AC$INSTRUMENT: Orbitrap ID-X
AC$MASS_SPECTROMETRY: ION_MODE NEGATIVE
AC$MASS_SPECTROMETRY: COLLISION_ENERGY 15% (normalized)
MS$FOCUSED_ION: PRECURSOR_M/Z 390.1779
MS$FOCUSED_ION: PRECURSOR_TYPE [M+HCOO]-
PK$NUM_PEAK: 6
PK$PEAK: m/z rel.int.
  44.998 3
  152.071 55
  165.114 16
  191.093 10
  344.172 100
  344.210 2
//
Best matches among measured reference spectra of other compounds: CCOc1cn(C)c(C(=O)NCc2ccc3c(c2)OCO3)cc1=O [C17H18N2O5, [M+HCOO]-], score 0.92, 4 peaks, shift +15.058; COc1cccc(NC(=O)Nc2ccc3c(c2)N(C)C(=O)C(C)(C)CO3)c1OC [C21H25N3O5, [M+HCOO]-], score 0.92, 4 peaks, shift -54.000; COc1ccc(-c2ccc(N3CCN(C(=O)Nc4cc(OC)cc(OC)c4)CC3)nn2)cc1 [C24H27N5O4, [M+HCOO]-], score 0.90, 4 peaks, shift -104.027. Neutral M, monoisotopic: 345.1801. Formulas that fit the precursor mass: C17H23N5O3 (-1.1 ppm), C12H24ClN9O (+1.3 ppm), C11H24N9O2P (+1.9 ppm), C14H29F2NO4S (+3.4 ppm), C11H29Cl2N7O (-4.0 ppm); 19 CHNOPSFCl formulas within 5 ppm. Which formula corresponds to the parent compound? C17H23N5O3. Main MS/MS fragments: 344.172 C17H22N5O3-. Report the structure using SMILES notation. COc1cc(NC(=O)Nc2c(C)nc(N(C)C)nc2C)cc(OC)c1.
